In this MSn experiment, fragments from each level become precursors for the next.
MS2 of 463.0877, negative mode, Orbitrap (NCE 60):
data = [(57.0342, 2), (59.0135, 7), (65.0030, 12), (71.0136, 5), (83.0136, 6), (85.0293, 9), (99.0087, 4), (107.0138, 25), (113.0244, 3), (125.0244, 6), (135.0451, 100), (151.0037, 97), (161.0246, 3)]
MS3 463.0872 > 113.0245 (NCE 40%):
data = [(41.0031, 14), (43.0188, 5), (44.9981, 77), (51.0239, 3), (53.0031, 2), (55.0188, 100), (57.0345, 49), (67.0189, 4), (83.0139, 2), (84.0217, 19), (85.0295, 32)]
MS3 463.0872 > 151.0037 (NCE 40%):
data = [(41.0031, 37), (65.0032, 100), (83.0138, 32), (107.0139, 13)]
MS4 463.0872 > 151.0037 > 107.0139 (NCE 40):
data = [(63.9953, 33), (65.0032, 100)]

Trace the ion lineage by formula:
C21H19O12- -(C16H14O9)-> C5H5O3-
C21H19O12- -(C14H16O8)-> C7H3O4- -(CO2)-> C6H3O2-
adduct	[M-H]-
formula	C21H20O12
class	Flavonoid glycosides
np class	Shikimates and Phenylpropanoids; Flavonoids; Flavanones
smiles	O=C1CC(c2ccc(O)c(O)c2)Oc2cc(OC3OC(C(=O)O)C(O)C(O)C3O)cc(O)c21
name	Eriodictyol 7-O-glucuronide
main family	Asteraceae
